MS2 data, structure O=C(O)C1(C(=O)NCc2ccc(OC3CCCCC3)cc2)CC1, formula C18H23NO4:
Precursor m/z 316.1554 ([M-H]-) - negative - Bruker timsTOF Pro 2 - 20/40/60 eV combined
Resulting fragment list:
mz,intensity,formula
316.156,37,C18H22NO4-
272.167,11,C17H22NO2-
189.080,35,C11H11NO2-
188.072,3,C11H10NO2-
120.046,100,C7H6NO-
118.030,9,C7H4NO-
93.035,6,C6H5O-
